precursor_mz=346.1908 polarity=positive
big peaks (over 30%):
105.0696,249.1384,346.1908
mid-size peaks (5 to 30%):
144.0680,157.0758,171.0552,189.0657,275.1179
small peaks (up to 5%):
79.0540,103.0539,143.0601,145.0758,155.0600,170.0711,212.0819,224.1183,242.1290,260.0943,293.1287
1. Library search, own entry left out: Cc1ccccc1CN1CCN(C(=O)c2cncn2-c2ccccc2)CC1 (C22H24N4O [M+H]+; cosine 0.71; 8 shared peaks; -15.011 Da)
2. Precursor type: [M+H]+
3. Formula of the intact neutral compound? C22H23N3O
4. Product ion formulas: 275.1179 C18H15N2O+, 249.1384 C17H17N2+, 171.0552 C10H7N2O+, 157.0758 C10H9N2+, 145.0758 C9H9N2+, 144.0680 C9H8N2+, 105.0696 C8H9+
5. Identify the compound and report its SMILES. Cc1ccccc1Cn1cc(-c2ccncc2)cc1C(=O)NCC1CC1
6. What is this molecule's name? N-(CYCLOPROPYLMETHYL)-1-[(2-METHYLPHENYL)METHYL]-4-(PYRIDIN-4-YL)-1H-PYRROLE-2-CARBOXAMIDE
7. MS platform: Orbitrap ID-X
8. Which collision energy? merged NCE 20/45/60
